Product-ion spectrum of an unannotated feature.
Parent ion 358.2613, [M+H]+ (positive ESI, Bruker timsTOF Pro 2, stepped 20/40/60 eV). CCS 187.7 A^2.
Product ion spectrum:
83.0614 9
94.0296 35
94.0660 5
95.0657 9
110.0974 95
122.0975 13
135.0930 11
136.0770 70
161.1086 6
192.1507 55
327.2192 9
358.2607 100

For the [M+H]+ case the neutral comes to 358.2613 - 1.0073 = 357.2540 Da.
Within 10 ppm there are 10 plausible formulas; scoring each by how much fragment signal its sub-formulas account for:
C17H32FN5O2 +0.1 ppm, 96%
C18H36N3O2P -1.4 ppm, 93%
C20H31N5O +3.3 ppm, 97%
C20H39NS2 +4.6 ppm, 39%
C17H35N5OS -6.2 ppm, 93%
Top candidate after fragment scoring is C20H31N5O at +3.3 ppm with RDBE 8.
Fragment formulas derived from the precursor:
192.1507 C11H18N3+, loss of C9H14N2O
136.0770 C8H10NO+, loss of C12H22N4
122.0975 C8H12N+, loss of C12H20N4O
110.0974 C7H12N+, loss of C13H20N4O
94.0296 C5H4NO+, loss of C15H28N4
Q: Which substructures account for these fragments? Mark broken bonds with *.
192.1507 *CC1CCCN(C)C1c1cncn1C
136.0770 *C(=O)c1cccn1C(C)C
110.0974 *c1cccn1C(C)C
94.0296 *C(=O)c1cccn1*
Output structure CC(C)n1cccc1C(=O)N(C)CC1CCCN(C)C1c1cncn1C, formula C20H31N5O.
